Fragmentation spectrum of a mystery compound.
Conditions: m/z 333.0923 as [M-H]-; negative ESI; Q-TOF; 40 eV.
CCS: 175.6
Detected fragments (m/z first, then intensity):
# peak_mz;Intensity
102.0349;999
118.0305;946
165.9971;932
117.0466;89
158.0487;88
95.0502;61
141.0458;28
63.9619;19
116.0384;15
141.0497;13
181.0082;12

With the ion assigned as [M-H]-, the free molecule has mass 333.0923 + 1.0073 = 334.0996.
90 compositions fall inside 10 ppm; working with C16H18N2O4S (+2.5 ppm; RDBE 9).
Fragments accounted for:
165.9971 C7H4NO2S-, loss of C9H13NO2
118.0305 C7H4NO-, loss of C9H13NO3S
102.0349 C7H4N-, loss of C9H13NO4S
95.0502 C6H7O-, loss of C10H10N2O3S
Candidate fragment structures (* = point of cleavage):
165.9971 *S(=O)(=O)c1ccc(C#N)cc1
102.0349 *c1ccc(C#N)cc1
95.0502 *c1ccc(CC)o1
The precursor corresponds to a C16H18N2O4S species with structure CCc1ccc(C(COC)NS(=O)(=O)c2ccc(C#N)cc2)o1.
